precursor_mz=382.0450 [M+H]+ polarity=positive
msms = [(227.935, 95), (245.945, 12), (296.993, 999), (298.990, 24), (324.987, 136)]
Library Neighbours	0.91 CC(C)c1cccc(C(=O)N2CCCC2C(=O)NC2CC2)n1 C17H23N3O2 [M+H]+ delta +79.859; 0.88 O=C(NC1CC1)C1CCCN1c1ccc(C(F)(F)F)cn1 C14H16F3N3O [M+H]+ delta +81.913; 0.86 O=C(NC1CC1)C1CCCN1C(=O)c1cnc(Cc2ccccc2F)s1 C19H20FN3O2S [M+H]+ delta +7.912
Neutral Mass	381.0372
Formula	C16H16ClN3O2S2
Smiles	O=C(NC1CC1)C1CCCN1C(=O)c1csc(-c2ccc(Cl)s2)n1
Instrument	Bruker timsTOF Pro 2
Collision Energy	20 eV
Ccs	261.8
